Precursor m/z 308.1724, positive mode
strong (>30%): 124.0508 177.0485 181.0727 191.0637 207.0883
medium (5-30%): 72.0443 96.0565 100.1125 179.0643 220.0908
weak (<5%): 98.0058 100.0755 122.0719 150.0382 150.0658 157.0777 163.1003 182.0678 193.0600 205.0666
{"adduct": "[M+H]+", "formula": "C14H21N5O3", "groups": "amide; imidazole; pyrimidine", "smiles": "CC(C(=O)NC(C)(C)C)n1cnc2c1c(=O)n(C)c(=O)n2C", "instrument": "Bruker timsTOF Pro 2", "collision_energy": "40 eV", "ccs": "176.4"}
